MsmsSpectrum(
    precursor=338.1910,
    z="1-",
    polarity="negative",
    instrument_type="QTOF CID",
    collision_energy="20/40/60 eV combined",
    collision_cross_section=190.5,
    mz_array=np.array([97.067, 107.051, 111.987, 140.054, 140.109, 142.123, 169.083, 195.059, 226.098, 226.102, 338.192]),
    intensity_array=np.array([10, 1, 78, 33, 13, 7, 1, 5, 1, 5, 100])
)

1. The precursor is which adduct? [M-H]-
2. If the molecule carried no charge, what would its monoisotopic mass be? 339.1980
3. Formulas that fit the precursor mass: C15H23F2N7 (-0.1 ppm), C17H29N3O2S (+0.7 ppm), C15H34NO3PS (-4.2 ppm), C13H25N9S (+8.6 ppm), C12H27ClFN7O (+9.8 ppm); 26 CHNOPSFCl formulas within 10 ppm
4. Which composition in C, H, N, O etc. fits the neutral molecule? C17H29N3O2S
5. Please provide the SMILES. CC(C)Cc1ncc(CNC(=O)N(C)CC2CCCCC2O)s1
